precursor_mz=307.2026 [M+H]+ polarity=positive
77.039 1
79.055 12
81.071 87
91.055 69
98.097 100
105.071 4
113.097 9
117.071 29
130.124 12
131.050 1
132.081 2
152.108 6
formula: C17H26N2O3
fragments: 130.124 C7H16NO+; 117.071 C9H9+; 98.097 C6H12N+; 91.055 C7H7+; 81.071 C6H9+
groups: alcohol, methoxy, urea, benzene ring
smiles: COC1CCCCC1NC(=O)NC(CO)Cc1ccccc1
name: 1-(1-hydroxy-3-phenylpropan-2-yl)-3-(2-methoxycyclohexyl)urea
instrument: Bruker timsTOF Pro 2
collision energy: 40 eV
ccs: 170.8
